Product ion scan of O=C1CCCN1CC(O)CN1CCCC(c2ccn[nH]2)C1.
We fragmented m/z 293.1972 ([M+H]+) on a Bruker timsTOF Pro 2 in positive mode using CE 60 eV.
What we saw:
high (above 30% of base peak) | 98.0608,70.0656
mid (5-30%) | 142.0876,81.0454,69.0340,108.0815,86.0603,80.0501,96.0821,121.0767,131.0611,106.0658
Collision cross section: 166.8
